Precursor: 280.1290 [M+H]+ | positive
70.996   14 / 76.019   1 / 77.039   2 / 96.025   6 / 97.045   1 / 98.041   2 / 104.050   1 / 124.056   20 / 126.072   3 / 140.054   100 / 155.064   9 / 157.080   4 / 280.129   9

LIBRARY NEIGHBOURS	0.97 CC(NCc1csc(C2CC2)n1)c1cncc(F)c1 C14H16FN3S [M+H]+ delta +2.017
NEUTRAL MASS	279.1205
FORMULA	C14H18FN3S
PRECURSOR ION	C14H19FN3S+
SMILES	s1cc(CNC(C)c2cncc(F)c2)nc1C(C)C
NAME	[(1S)-1-(5-fluoropyridin-3-yl)ethyl]({[2-(propan-2-yl)-1,3-thiazol-4-yl]methyl})amine
INSTRUMENT	Bruker timsTOF Pro 2
COLLISION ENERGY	20/40/60 eV combined
